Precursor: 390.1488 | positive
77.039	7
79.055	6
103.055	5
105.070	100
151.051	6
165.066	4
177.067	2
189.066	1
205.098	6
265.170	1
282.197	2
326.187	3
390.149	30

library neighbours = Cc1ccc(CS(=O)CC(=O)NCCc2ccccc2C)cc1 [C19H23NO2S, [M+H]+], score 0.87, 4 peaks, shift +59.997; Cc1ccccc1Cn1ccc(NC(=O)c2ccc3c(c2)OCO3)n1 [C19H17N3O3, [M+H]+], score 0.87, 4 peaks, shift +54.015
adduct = [M+H]+
neutral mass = 389.1409
candidate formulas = C19H23N3O4S (+1.5 ppm), C11H27N5O6S2 (+3.2 ppm), C19H24ClN5S (-6.6 ppm); 111 CHNOPSFCl formulas within 10 ppm
formula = C19H23N3O4S
smiles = Cc1ccccc1CS(=O)(=O)NC1CCN(c2ccc(C(=O)O)cn2)CC1
name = 6-{4-[(2-methylphenyl)methanesulfonamido]piperidin-1-yl}pyridine-3-carboxylic acid
instrument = Bruker timsTOF Pro 2
collision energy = 20/40/60 eV combined
ccs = 188.3
